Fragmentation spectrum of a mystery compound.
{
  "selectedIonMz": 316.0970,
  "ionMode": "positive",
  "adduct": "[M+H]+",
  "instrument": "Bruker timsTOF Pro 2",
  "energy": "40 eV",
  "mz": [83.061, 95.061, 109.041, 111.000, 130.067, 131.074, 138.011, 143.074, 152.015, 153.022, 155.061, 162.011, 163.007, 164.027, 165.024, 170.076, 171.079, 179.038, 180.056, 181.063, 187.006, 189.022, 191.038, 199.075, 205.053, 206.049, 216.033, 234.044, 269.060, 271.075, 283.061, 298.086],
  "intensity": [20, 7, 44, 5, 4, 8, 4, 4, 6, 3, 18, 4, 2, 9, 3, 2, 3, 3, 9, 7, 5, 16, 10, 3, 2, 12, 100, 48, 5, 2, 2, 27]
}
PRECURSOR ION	C15H15ClN5O+
FRAGMENTS	298.086 C15H13ClN5+; 234.044 C11H9ClN3O+; 216.033 C11H7ClN3+; 109.041 C5H5N2O+; 83.061 C4H7N2+
NEUTRAL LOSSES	H2O (water) to 298.086
FORMULA	C15H14ClN5O
RDBE	11
SMILES	Cc1cn(-c2ccc(Cl)cc2)nc1NC(=O)c1ccnn1C
NAME	N-[1-(4-chlorophenyl)-4-methyl-1H-pyrazol-3-yl]-1-methyl-1H-pyrazole-5-carboxamide
